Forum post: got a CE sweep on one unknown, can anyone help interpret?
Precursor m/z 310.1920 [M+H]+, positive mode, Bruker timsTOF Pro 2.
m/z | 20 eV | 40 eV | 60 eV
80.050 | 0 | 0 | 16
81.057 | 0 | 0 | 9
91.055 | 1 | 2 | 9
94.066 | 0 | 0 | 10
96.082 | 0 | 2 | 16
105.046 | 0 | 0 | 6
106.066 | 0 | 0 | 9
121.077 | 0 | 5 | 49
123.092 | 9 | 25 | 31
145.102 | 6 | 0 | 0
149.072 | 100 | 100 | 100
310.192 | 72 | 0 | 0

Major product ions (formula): 149.072 C8H9N2O+; 123.092 C7H11N2+; 121.077 C7H9N2+; 96.082 C6H10N+; 94.066 C6H8N+; 80.050 C5H6N+. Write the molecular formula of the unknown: C19H23N3O. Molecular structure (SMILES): Cc1ccc(NC(=O)NC(Cc2ccccc2)C2CC2)c(C)n1.
